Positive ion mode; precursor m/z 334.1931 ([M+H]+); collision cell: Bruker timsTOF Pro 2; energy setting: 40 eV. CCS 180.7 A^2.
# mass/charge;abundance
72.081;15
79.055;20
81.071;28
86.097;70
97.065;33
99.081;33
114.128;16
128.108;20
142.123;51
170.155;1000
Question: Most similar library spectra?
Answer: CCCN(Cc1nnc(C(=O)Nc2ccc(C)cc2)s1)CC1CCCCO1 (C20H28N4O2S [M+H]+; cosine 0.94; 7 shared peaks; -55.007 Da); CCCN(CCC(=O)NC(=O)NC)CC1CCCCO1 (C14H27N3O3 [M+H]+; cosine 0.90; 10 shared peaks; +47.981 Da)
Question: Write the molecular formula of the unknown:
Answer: C18H24FN3O2
Question: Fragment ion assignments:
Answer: 170.155 C10H20NO+, 142.123 C8H16NO+, 99.081 C6H11O+, 97.065 C6H9O+, 86.097 C5H12N+
Question: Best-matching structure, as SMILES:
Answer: CCCN(Cc1nc(-c2ccccc2F)no1)CC1CCCCO1
